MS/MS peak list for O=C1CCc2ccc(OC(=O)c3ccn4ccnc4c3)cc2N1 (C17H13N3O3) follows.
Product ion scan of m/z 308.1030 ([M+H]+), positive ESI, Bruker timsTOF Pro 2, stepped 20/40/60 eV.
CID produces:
91.042:2 [C6H5N+] 117.045:7 [C7H5N2+] 118.052:100 [C7H6N2+] 145.039:8 [C8H5N2O+] 308.105:31 [C17H14N3O3+]
CCS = 182.2
